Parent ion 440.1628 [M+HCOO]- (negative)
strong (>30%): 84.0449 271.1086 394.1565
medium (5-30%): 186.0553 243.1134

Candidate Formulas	C22H22FN3O3 (+0.2 ppm), C15H30N3O5PS (+0.6 ppm), C19H27Cl2N5 (+0.6 ppm), C17H23ClFN7O (+2.4 ppm); 49 CHNOPSFCl formulas within 5 ppm
Formula	C22H22FN3O3
Neutral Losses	CH2O2 (formic acid from the adduct) to 394.1565
Smiles	O=C(Nc1ccc(CN2CCCC2=O)cc1)C1CC(=O)N(c2ccccc2F)C1
Instrument	Orbitrap ID-X
Collision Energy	stepped or merged NCE 15/20/60
